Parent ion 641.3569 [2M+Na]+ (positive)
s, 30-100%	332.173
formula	C19H23N3O
precursor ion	C38H46N6NaO2+
instrument	Bruker timsTOF Pro 2
collision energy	40 eV
ccs	254.9
